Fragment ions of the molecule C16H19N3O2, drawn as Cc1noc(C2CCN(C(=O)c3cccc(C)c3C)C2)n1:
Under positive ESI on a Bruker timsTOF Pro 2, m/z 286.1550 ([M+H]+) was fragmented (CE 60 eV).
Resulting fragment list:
77.0387 (44), 79.0544 (40), 103.0547 (38), 105.0700 (100), 133.0651 (10)
CCS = 167.3
